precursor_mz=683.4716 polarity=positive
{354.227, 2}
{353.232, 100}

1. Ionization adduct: [2M+Na]+
2. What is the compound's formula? C19H30N4O
3. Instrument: Bruker timsTOF Pro 2
4. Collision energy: 20/40/60 eV combined
5. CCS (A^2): 278.9
